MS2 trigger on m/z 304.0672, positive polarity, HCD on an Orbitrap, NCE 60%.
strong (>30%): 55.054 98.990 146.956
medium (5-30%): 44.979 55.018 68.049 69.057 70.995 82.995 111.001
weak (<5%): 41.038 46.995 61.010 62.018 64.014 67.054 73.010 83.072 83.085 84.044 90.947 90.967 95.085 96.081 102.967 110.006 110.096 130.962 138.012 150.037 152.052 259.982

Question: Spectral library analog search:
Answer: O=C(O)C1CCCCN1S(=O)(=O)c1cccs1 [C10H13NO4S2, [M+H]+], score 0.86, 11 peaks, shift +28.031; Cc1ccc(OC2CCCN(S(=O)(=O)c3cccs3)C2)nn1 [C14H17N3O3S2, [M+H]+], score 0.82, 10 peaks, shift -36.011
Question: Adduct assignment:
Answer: [M+H]+
Question: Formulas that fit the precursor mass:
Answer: C12H17NO4S2 (+0.1 ppm), C10H17ClF2NO3P (-1.1 ppm), C12H9N5O5 (-1.5 ppm), C7H18ClN5O2S2 (+2.9 ppm), C9H18FNO5S2 (-3.7 ppm); 25 CHNOPSFCl formulas within 5 ppm
Question: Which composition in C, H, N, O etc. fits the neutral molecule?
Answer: C12H17NO4S2
Question: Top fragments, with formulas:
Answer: 146.956 C4H3O2S2+; 82.995 C4H3S+; 68.049 C4H6N+; 55.054 C4H7+; 55.018 C3H3O+
Question: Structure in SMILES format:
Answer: CC(C)C1(C(=O)O)CCN(S(=O)(=O)c2cccs2)C1
